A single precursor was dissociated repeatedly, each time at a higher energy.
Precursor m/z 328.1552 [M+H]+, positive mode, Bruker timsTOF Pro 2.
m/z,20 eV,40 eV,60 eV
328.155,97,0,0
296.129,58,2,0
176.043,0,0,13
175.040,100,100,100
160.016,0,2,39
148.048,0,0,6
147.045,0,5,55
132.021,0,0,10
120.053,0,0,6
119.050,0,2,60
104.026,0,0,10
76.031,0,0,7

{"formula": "C19H21NO4", "smiles": "COc1ccc2occ(C(=O)N3CC4CC5CC4C3C5OC)c2c1"}
